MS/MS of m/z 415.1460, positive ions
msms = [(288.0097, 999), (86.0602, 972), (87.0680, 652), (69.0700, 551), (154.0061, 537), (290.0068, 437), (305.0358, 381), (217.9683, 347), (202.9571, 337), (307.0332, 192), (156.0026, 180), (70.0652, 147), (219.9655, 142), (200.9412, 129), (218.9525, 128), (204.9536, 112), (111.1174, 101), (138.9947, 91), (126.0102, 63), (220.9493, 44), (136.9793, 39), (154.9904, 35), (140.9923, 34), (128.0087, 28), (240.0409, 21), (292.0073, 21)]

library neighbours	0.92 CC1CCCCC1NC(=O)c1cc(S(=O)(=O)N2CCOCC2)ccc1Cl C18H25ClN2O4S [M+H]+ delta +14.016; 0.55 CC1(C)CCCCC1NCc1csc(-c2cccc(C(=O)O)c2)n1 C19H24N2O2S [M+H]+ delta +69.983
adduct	[M+H]+
formula	C19H27ClN2O4S
fragments	288.0097 C11H11ClNO4S+; 154.0061 C7H5ClNO+; 87.0680 C4H9NO+; 86.0602 C4H8NO+; 69.0700 C5H9+
smiles	O=C(NC1CCCCCCC1)c1cc(S(=O)(=O)N2CCOCC2)ccc1Cl
name	2-chloro-N-cyclooctyl-5-(morpholine-4-sulfonyl)benzamide
instrument	Bruker timsTOF Pro 2
collision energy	40 eV
ccs	202.8
